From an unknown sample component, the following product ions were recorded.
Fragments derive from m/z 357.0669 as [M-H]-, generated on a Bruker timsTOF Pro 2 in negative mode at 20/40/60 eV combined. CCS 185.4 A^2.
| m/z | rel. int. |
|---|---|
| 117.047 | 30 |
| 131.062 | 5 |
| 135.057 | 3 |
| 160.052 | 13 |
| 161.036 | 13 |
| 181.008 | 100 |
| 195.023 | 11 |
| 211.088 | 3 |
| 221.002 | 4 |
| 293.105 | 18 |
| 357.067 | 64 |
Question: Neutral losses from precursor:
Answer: O2S (sulfur dioxide) to 293.105
Question: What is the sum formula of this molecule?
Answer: C16H14N4O4S
Question: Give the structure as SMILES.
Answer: NC(=O)c1ccc(NC(=O)CN2C=Nc3ccccc3S2(=O)=O)cc1
